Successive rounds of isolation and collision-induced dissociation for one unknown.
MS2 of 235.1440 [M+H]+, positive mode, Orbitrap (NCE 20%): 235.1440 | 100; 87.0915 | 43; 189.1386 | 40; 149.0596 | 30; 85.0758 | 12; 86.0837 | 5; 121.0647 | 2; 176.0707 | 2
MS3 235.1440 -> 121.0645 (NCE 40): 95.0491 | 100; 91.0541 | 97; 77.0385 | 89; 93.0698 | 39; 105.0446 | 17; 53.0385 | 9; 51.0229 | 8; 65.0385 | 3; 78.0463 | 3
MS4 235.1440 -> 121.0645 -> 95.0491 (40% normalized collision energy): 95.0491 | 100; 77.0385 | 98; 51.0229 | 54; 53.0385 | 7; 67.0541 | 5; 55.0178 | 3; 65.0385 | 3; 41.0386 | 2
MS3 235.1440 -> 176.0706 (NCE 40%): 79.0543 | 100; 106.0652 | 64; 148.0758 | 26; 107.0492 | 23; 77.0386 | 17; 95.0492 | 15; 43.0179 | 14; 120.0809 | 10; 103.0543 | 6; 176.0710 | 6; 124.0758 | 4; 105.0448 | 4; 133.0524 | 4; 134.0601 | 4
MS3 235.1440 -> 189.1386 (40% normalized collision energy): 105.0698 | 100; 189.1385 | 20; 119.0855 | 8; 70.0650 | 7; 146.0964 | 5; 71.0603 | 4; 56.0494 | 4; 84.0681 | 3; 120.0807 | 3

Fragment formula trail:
C13H19N2O2+ -(C5H10N2O)-> C8H9O+ -(C2H2)-> C6H7O+
C13H19N2O2+ -(C3H9N)-> C10H10NO2+
C13H19N2O2+ -(CH2O2)-> C12H17N2+
Q: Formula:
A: C13H18N2O2
Q: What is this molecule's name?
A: 2-(Piperazin-1-yl)-2-(m-tolyl)acetic acid
Q: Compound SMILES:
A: C1CN(C(C(=O)O)c2cccc(C)c2)CCN1
